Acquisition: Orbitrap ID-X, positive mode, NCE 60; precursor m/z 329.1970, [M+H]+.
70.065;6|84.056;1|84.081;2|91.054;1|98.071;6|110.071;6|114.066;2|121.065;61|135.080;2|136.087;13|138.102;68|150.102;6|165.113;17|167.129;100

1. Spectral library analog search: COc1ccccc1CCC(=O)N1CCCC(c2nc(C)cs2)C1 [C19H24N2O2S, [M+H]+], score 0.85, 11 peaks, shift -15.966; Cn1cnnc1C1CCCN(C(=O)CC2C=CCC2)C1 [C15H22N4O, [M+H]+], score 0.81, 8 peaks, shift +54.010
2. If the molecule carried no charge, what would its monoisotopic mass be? 328.1899
3. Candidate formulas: C18H24N4O2 (-0.6 ppm), C13H25ClN8 (+2.0 ppm), C12H30Cl2N6 (-3.6 ppm); 16 CHNOPSFCl formulas within 5 ppm
4. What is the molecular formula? C18H24N4O2
5. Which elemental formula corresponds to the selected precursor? C18H25N4O2+
6. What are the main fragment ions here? 167.129 C8H15N4+; 165.113 C8H13N4+; 138.102 C7H12N3+; 136.087 C7H10N3+; 121.065 C8H9O+
7. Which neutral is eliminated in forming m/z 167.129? C10H10O2
8. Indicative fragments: 121.065 = methoxybenzyl
9. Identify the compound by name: 3-(4-METHOXYPHENYL)-1-[3-(5-METHYL-4H-1,2,4-TRIAZOL-3-YL)PIPERIDIN-1-YL]PROPAN-1-ONE
10. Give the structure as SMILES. COc1ccc(CCC(=O)N2CCCC(c3n[nH]c(C)n3)C2)cc1
